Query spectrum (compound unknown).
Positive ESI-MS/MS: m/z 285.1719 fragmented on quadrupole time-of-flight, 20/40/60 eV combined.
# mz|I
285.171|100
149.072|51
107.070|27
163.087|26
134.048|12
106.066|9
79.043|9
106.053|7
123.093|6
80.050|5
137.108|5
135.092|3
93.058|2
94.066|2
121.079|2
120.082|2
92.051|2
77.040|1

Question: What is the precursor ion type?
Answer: [M+H]+
Question: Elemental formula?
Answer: C16H20N4O
Question: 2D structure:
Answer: CCC(NC(=O)NCc1ccc(C)nc1)c1ccncc1
